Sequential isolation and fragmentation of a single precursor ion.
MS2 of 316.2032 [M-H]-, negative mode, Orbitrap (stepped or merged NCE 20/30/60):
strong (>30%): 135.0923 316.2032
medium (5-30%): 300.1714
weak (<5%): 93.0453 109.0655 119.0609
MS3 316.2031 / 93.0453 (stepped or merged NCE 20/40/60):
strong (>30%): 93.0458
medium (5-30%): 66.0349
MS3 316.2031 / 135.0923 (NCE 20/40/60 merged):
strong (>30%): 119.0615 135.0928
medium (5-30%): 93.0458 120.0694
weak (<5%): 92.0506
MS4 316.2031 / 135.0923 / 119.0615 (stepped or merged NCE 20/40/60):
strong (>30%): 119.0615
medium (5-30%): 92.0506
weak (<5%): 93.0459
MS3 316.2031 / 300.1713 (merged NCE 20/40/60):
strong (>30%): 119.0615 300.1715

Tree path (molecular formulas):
C18H26N3O2-, minus C13H21NO2 gives C5H5N2-
C18H26N3O2-, minus C10H15NO2 gives C8H11N2-, minus CH4 gives C7H7N2-
C18H26N3O2-, minus CH4 gives C17H22N3O2-
Question: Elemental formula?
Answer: C18H27N3O2
Question: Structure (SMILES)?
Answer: CC(C)c1cncc(NC(=O)C2CCC(C(=O)N(C)C)CC2)c1
